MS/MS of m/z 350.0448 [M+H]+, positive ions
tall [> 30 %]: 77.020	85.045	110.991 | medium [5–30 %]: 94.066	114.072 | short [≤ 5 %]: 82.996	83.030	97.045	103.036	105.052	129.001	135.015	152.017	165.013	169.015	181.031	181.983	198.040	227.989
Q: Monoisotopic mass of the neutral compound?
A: 349.0366
Q: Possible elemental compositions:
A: C12H13F2N3O3S2 (+2.5 ppm), C10H10F2N5O5P (-3.5 ppm), C8H15ClF2N5O2PS (+9.9 ppm); 117 CHNOPSFCl formulas within 10 ppm
Q: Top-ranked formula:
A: C12H13F2N3O3S2
Q: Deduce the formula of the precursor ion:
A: C12H14F2N3O3S2+
Q: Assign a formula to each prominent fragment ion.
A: 135.015 C4H6FNOS+, 105.052 C5H7F2+, 85.045 C5H6F+, 77.020 C3H3F2+
Q: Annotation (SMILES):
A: O=S(=O)(CCC1CC1(F)F)NCc1noc(-c2cccs2)n1
Q: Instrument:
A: Bruker timsTOF Pro 2
Q: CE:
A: 40 eV
Q: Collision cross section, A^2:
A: 171.6
